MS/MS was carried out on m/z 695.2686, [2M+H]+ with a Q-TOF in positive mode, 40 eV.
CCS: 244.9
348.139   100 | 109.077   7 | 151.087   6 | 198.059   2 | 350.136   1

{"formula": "C17H21N3O3S", "fragments": "151.087 C8H11N2O+; 109.077 C6H9N2+", "rdbe": "9", "smiles": "Cc1n[nH]c(C)c1CCC(=O)N(C)C1CS(=O)(=O)c2ccccc21"}
